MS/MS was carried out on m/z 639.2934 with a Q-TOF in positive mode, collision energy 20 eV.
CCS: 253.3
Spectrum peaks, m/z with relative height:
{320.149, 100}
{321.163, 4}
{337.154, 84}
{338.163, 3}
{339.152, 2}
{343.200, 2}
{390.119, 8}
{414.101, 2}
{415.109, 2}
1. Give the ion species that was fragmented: [2M+H]+
2. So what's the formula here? C17H21NO5
3. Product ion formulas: 320.149 C17H22NO5+
